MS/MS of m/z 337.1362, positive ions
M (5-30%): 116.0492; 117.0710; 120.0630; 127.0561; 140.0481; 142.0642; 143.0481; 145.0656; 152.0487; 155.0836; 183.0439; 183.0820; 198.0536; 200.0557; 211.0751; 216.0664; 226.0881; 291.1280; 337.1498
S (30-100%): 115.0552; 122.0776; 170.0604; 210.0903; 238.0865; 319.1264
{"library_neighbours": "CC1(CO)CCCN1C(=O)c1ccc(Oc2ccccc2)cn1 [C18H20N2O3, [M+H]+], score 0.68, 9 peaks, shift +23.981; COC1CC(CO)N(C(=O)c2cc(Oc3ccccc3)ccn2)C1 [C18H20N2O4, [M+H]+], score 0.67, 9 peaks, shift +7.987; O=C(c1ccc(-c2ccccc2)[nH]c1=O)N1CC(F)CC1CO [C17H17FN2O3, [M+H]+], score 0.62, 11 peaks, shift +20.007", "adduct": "[M+H]+", "candidate_formulas": "C12H24N4O3S2 (-0.2 ppm), C17H18F2N2O3 (+1.1 ppm), C12H22ClFN6S (-3.0 ppm), C15H23F2O4P (-3.8 ppm), C12H16F4N6O (-9.7 ppm); 64 CHNOPSFCl formulas within 10 ppm", "formula": "C17H18F2N2O3", "precursor_ion": "C17H19F2N2O3+", "neutral_losses": "H2O (water) to 319.1264", "rdbe": "9", "smiles": "CC(O)CN(CC(F)F)C(=O)c1noc2c1CCc1ccccc1-2", "instrument": "Bruker timsTOF Pro 2", "collision_energy": "stepped 20/40/60 eV", "ccs": "177.7"}
